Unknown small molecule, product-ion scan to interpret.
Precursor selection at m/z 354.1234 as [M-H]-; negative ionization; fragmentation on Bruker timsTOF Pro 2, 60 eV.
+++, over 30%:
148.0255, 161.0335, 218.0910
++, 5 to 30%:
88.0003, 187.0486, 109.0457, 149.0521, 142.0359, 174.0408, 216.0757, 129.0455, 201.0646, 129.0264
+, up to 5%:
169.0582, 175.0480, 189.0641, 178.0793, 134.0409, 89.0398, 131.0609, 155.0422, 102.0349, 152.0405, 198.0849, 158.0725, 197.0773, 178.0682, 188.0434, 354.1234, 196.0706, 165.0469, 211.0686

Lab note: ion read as [M-H]-, so M = 354.1234 + 1.0073 = 355.1307 Da.
Elemental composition C17H17F4N3O (-0.3 ppm, RDBE 9), picked from 73 formulas within 10 ppm.
Can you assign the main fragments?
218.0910 C9H11F3N3-, loss of C8H5FO
216.0757 C9H9F3N3-, loss of C8H7FO
187.0486 C8H6F3N2-, loss of C9H10FNO
174.0408 C7H5F3N2-, loss of C10H11FNO
161.0335 C6H4F3N2-, loss of C11H12FNO
149.0521 C8H6FN2-, loss of C9H10F3NO
148.0255 C5H3F3N2-, loss of C12H13FNO
129.0455 C8H5N2-, loss of C9H11F4NO
109.0457 C7H6F-, loss of C10H10F3N3O
Observed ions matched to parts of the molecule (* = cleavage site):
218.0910 *N1CCCC(c2ncc(C(F)(F)F)[nH]2)C1
216.0757 *N1CCCC(c2ncc(C(F)(F)F)[nH]2)C1
148.0255 *C(*)c1ncc(C(F)(F)F)[nH]1
109.0457 *c1cc(F)ccc1C
On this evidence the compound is 1-(5-fluoro-2-methylbenzoyl)-3-[5-(trifluoromethyl)-1H-imidazol-2-yl]piperidine (C17H17F4N3O), SMILES Cc1ccc(F)cc1C(=O)N1CCCC(c2ncc(C(F)(F)F)[nH]2)C1.
